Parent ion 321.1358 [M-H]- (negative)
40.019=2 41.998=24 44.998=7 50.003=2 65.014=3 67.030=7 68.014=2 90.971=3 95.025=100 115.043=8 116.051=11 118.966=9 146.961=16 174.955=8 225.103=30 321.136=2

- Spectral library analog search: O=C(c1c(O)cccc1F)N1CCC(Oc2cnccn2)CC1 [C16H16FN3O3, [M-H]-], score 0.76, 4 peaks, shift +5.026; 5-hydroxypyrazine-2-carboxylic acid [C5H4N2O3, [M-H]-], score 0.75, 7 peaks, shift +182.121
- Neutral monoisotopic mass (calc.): 322.1430
- Formula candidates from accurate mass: C18H18N4O2 (+0.3 ppm), C10H20ClFN8O (-0.6 ppm), C15H27FO2S2 (-1.8 ppm), C15H19FN4O3 (-3.2 ppm); 20 CHNOPSFCl formulas within 5 ppm
- Which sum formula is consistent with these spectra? C18H18N4O2
- Functional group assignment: amide, benzene ring, indole, piperidine
- Proposed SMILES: O=C(c1cc2ccccc2[nH]1)N1CCCC(Oc2cnccn2)C1
- Instrument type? Orbitrap ID-X, MSn scans merged into one pseudo-MS2
- Which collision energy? NCE 15/20/40/60 merged
